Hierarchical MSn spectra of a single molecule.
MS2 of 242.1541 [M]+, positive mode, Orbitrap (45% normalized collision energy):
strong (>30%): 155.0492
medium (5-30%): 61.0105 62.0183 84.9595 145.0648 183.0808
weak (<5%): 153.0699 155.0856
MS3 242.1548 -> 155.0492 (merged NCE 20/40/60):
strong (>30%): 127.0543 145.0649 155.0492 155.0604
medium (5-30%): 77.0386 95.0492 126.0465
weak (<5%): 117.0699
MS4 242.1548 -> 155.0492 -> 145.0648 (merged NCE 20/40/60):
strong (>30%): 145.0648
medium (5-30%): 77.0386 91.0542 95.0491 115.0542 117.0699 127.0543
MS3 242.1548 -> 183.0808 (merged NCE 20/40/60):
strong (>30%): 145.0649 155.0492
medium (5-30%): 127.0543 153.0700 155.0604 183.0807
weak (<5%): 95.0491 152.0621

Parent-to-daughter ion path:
C16H20NO+ -(C5H13N)-> C11H7O+
C16H20NO+ -(C3H9N)-> C13H11O+
Q: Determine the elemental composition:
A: C16H20NO+
Q: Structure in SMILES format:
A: c1cc(C(=O)CC[N+](C)(C)C)cc2ccccc12
Q: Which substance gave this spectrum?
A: beta-NETA
